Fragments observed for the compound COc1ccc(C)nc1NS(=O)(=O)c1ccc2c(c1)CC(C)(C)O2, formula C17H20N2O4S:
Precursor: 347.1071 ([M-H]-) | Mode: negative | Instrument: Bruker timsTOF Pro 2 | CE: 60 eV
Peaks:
- intense [> 30 %]: 147.0815	211.0438	267.1147
- moderate [5–30 %]: 212.0579	253.0986	239.1190	93.0462	252.0900	163.0755	196.0628	183.0555	225.0696	172.0763	235.0876	63.9637	223.0890
- faint [≤ 5 %]: 209.0717	224.0583	249.1044	79.0074
CCS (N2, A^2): 185.3
